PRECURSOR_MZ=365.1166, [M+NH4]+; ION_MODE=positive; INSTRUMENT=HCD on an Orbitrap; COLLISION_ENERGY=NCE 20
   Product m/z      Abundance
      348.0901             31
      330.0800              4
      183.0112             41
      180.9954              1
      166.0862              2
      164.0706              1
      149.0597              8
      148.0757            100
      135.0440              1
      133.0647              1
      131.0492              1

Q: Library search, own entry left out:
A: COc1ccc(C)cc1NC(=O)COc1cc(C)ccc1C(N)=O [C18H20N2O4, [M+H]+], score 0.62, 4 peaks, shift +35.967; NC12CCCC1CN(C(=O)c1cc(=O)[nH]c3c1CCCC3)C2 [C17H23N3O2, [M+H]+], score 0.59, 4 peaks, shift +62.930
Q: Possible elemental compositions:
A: C11H16F3NO8 (-0.1 ppm), C17H17NO5S (+0.1 ppm), C20H14ClN3O (+0.7 ppm), C11H18N5O4PS (+3.1 ppm), C10H14FN7O4S (+4.5 ppm); 43 CHNOPSFCl formulas within 5 ppm
Q: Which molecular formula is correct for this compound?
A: C17H17NO5S
Q: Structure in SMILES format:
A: O=C(O)c1cccc(CCNS(=O)(=O)c2ccc3c(c2)CCO3)c1
